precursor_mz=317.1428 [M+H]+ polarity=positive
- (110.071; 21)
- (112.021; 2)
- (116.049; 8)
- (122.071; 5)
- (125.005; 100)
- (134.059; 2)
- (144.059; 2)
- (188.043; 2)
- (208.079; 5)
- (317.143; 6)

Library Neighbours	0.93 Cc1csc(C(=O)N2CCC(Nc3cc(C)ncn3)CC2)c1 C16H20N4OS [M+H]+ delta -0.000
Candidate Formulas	C16H20N4OS (-0.8 ppm), C14H22FN2O3P (+1.0 ppm), C15H24O5S (+3.4 ppm); 22 CHNOPSFCl formulas within 5 ppm
Formula	C16H20N4OS
Rdbe	9
Groups	benzene ring
Smiles	CCCCc1nnc2sc(COc3ccc(C)c(C)c3)nn12
Instrument	Orbitrap ID-X
Collision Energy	45% (normalized)
